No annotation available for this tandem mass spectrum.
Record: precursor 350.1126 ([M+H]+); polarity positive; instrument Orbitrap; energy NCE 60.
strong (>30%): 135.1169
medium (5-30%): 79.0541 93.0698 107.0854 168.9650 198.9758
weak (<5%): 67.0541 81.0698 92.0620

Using [M+H]+, the arithmetic 350.1126 - 1.0073 gives 349.1053 Da for M.
The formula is C18H24BrNO (+3.4 ppm, RDBE 7).
What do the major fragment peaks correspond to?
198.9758 C8H8BrO+, loss of C10H17N
135.1169 C10H15+, loss of C8H10BrNO
107.0854 C8H11+, loss of C10H14BrNO
93.0698 C7H9+, loss of C11H16BrNO
79.0541 C6H7+, loss of C12H18BrNO
These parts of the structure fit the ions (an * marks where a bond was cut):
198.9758 *Cc1cc(Br)ccc1OC
135.1169 *C12CC3CC(CC(C3)C1)C2
Identified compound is ABMA; C18H24BrNO; COc1ccc(Br)cc1CNC12CC3CC(CC(C3)C1)C2
